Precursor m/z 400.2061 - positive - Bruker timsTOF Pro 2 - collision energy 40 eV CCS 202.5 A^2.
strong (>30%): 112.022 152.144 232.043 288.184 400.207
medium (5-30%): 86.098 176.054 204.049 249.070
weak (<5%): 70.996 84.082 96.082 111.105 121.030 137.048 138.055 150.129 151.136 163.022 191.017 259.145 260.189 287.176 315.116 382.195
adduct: [M+H]+
formula: C22H29N3O2S
groups: amide; tertiary amine; benzene ring; piperidine; thiazole
smiles: Cc1nc(COc2cccc(C(=O)NC3CCC(N4CCCCC4)C3)c2)cs1
